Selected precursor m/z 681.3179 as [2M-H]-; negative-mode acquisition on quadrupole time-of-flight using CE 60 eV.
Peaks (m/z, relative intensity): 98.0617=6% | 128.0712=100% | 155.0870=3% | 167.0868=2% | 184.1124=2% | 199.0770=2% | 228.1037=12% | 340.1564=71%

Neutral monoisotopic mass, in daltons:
341.1627
Which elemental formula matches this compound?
C20H23NO4
Identify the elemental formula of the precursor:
C40H45N2O8-
Compute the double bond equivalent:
10
Write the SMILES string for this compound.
O=C(O)C(CNC(=O)C1CCCOC1)Cc1ccc2ccccc2c1
Q: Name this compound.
2-[(naphthalen-2-yl)methyl]-3-[(oxan-3-yl)formamido]propanoic acid
